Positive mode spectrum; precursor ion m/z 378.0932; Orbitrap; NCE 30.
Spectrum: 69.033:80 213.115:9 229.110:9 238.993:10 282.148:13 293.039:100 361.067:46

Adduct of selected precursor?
[M+H]+
Composition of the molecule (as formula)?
C16H20BrN5O
Annotate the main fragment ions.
361.067 C16H18BrN4O+; 282.148 C16H18N4O+; 238.993 C8H8BrN4+; 229.110 C12H13N4O+; 69.033 C4H5O+
Tentative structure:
NC1CCCN(c2c(Br)cnc3[nH]cc(NC(=O)C4CC4)c23)C1
